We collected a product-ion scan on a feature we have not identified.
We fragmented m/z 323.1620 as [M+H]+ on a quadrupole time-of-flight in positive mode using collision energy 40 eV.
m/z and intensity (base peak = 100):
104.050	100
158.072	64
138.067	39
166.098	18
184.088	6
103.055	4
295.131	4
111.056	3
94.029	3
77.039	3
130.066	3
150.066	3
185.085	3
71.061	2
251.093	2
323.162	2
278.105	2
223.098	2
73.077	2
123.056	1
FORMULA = C17H18N6O
SMILES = CCOc1cc(N2CCn3c(nnc3-c3ccccc3)C2)ncn1
